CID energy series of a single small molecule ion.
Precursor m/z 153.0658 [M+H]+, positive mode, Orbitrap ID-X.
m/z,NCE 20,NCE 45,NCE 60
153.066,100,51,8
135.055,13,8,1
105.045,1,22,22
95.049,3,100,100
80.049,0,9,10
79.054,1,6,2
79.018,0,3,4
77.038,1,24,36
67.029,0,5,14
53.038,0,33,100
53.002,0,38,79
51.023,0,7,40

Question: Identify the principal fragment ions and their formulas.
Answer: 135.055 C7H7N2O+; 105.045 C6H5N2+; 67.029 C3H3N2+
Question: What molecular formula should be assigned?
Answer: C7H8N2O2
Question: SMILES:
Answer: O=C(O)c1cc(C2CC2)[nH]n1
Question: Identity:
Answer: 3-cyclopropyl-1H-pyrazole-5-carboxylic acid
